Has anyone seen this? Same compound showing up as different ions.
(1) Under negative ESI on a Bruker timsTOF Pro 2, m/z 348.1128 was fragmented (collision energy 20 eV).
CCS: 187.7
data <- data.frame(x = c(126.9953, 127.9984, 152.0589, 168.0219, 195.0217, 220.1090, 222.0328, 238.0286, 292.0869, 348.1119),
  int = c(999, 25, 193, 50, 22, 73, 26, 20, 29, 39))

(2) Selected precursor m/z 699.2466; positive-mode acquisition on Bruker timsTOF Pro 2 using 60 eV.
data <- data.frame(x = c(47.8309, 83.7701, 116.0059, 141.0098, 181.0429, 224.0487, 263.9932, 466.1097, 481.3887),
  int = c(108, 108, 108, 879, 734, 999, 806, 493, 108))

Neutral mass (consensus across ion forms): 349.1201 from 348.1128 as [M-H]-; 349.1197 from 699.2466 as [2M+H]+
1. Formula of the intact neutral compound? C17H20ClN3O3
2. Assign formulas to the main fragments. from the [M-H]- precursor, 220.1090 C11H14N3O2-, 168.0219 C8H7ClNO-, 126.9953 C6H4ClO-
3. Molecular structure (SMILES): CCc1onc(C)c1NC(=O)N1CCC(Oc2ccccc2Cl)C1
